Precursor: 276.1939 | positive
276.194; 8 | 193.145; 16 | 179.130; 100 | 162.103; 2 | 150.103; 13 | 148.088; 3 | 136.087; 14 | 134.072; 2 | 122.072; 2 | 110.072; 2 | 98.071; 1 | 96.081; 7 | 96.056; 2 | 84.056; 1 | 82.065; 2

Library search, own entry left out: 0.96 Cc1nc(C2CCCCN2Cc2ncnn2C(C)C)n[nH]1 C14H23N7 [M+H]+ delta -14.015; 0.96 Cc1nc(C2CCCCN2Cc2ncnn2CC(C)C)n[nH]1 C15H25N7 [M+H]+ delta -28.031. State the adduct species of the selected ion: [M+H]+. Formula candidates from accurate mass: C10H22FN7O (-1.3 ppm), C15H24F3N (+2.0 ppm), C13H21N7 (+2.8 ppm), C17H25NO2 (-6.9 ppm), C12H25N3O4 (+7.7 ppm); 7 CHNOPSFCl formulas within 10 ppm. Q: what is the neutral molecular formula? C13H21N7. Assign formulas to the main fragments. 193.145 C10H17N4+, 179.130 C9H15N4+, 136.087 C7H10N3+. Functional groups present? tertiary amine; piperidine. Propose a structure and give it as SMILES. CCn1ncnc1CN1CCCCC1c1n[nH]c(C)n1. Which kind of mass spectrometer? Bruker timsTOF Pro 2. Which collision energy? 20/40/60 eV combined.
